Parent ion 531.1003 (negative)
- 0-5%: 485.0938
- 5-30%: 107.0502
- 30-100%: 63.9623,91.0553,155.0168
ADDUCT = [M+HCOO]-
NEUTRAL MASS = 486.1016
FORMULA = C24H23ClN2O5S
SMILES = Cc1ccc(S(=O)(=O)N(CC(=O)Nc2ccc3c(c2)OCCO3)Cc2ccc(Cl)cc2)cc1
NAME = 2-{(4-chlorobenzyl)[(4-methylphenyl)sulfonyl]amino}-N-(2,3-dihydro-1,4-benzodioxin-6-yl)acetamide
INSTRUMENT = Orbitrap ID-X, MSn scans merged into one pseudo-MS2
COLLISION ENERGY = NCE 15/20/40/60 merged
